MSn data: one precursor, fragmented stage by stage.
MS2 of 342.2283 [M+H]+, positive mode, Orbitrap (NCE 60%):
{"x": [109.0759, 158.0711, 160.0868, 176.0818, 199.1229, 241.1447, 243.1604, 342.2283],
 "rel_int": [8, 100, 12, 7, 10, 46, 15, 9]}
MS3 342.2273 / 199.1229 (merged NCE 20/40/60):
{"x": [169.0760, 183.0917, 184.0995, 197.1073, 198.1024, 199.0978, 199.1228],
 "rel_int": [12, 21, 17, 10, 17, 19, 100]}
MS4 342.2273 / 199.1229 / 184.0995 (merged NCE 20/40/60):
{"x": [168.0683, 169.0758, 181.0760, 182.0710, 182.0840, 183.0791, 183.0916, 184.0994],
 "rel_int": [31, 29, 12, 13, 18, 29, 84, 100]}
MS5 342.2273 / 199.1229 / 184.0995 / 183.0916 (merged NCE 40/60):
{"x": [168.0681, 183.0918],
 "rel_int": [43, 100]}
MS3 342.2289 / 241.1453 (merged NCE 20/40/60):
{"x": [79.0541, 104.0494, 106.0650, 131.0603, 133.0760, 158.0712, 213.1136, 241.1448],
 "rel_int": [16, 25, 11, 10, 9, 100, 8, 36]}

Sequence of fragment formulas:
C19H28N5O+, minus C5H11NO gives C14H17N4+
formula	C19H27N5O
name	N,N-DIETHYL-5,7-DIMETHYL-4-(PIPERIDIN-1-YL)PYRIDO[2,3-D]PYRIMIDINE-2-CARBOXAMIDE
smiles	CCN(CC)C(=O)c1nc(N2CCCCC2)c2c(C)cc(C)nc2n1
